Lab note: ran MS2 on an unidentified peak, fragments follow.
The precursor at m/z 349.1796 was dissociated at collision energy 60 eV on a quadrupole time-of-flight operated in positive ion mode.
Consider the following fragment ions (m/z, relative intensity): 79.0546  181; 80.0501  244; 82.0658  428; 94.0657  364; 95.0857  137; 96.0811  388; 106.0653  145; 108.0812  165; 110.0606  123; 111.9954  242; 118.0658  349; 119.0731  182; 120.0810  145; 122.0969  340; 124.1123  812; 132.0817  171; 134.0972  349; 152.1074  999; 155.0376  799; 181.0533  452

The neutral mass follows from [M+H]+ as 349.1796 - 1.0073 = 348.1723 Da.
Of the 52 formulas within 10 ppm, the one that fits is C18H25ClN4O (+1.8 ppm, RDBE 8).
Interpretation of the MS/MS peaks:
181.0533 C9H10ClN2+, loss of C9H16N2O
155.0376 C7H8ClN2+, loss of C11H18N2O
152.1074 C9H14NO+, loss of C9H12ClN3
124.1123 C8H14N+, loss of C10H12ClN3O
96.0811 C6H10N+, loss of C12H16ClN3O
94.0657 C6H8N+, loss of C12H18ClN3O
82.0658 C5H8N+, loss of C13H18ClN3O
Identified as C1CC1N1CCC(C(=O)N2CCN(c3ncccc3Cl)CC2)CC1 (molecular formula C18H25ClN4O).
